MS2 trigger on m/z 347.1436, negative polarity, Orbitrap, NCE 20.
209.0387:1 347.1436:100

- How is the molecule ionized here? [M-H]-
- Which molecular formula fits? C18H24N2O3S
- What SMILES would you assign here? c12ccccc1n(C)cc2S(=O)(=O)NC(=O)CCCC1CCCC1
